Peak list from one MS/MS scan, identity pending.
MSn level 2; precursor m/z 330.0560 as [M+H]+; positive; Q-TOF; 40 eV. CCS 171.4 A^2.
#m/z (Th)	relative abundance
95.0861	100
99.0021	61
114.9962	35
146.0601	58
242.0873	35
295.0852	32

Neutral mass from [M+H]+: 330.0560 - 1.0073 = 329.0487 Da.
Formula: C14H16ClNO4S, -0.4 ppm, RDBE 7 (one of 84 candidates at 10 ppm).
Fragment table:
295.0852 C14H17NO4S+, loss of a chlorine radical (Cl)
95.0861 C7H11+, loss of C7H6ClNO4S
Final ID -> O=C(O)c1ccc(S(=O)(=O)NC2CCCC3CC32)c(Cl)c1 | C14H16ClNO4S
